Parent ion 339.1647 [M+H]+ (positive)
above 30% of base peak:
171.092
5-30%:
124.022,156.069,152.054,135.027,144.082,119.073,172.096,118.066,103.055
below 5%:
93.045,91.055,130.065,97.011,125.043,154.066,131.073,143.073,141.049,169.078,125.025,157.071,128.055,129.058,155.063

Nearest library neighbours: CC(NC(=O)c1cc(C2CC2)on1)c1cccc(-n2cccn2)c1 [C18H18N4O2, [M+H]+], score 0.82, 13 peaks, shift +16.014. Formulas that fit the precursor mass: C16H29ClFO2P (-1.0 ppm), C19H22N4S (+2.7 ppm), C17H24FN2O2P (+4.4 ppm); 46 CHNOPSFCl formulas within 10 ppm. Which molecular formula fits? C19H22N4S. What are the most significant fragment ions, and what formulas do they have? 171.092 C11H11N2+; 156.069 C10H8N2+; 152.054 C8H10NS+; 135.027 C8H7S+; 124.022 C6H6NS+; 119.073 C8H9N+; 118.066 C8H8N+; 103.055 C8H7+. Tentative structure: CC(NCc1cnc(C2CCC2)s1)c1ccccc1-n1cccn1. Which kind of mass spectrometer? Bruker timsTOF Pro 2. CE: 40 eV. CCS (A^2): 184.1.
